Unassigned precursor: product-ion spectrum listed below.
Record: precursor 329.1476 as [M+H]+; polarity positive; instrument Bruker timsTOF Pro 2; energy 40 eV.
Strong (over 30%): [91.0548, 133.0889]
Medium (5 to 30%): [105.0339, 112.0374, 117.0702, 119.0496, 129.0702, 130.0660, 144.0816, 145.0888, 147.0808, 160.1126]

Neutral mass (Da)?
328.1399
Calculated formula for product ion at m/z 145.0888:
C10H11N+
Anyone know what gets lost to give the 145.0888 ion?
C6H9F3NO2
Formula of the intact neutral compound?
C16H19F3N2O2
What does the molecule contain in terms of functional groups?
lactam; secondary amine; benzene ring; trifluoromethyl
Canonical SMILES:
O=C1C(NC2CCOC2c2ccccc2)CCN1CC(F)(F)F
Assigned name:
3-[(2-phenyloxolan-3-yl)amino]-1-(2,2,2-trifluoroethyl)pyrrolidin-2-one
